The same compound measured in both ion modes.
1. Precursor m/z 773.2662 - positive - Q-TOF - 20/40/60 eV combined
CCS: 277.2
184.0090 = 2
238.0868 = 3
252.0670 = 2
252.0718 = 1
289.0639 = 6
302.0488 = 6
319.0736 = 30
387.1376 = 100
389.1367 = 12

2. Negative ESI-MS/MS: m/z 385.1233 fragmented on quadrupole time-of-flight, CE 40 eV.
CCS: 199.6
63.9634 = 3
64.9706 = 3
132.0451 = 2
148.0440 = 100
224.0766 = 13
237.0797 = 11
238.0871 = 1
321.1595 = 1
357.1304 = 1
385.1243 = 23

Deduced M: 386.1295 from 773.2662 as [2M+H]+; 386.1306 from 385.1233 as [M-H]-.
From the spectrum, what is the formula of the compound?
C20H22N2O4S
Note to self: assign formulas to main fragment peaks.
from the [M-H]- precursor, 237.0797 C15H11NO2-; 224.0766 C11H14NO2S-; 148.0440 C5H10NO2S-
Any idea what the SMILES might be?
O=C(Nc1ccc2c(c1)COC2)c1cccc(S(=O)(=O)NC2CCCC2)c1
